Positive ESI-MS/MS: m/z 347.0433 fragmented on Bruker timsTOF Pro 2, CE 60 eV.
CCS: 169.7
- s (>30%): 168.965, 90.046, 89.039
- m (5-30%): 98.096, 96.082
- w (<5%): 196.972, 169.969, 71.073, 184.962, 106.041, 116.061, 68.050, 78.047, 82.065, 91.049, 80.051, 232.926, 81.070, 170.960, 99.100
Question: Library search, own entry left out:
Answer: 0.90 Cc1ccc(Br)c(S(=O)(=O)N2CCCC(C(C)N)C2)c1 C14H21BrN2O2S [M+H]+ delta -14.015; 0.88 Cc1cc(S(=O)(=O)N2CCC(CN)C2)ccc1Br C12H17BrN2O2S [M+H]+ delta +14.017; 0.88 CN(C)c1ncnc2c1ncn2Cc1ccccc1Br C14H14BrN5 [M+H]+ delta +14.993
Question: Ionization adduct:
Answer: [M+H]+
Question: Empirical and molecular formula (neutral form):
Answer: C13H19BrN2O2S
Question: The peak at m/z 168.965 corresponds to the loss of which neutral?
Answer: C6H14N2O2S
Question: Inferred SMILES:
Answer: Cc1ccc(S(=O)(=O)NCCC2CCNC2)c(Br)c1
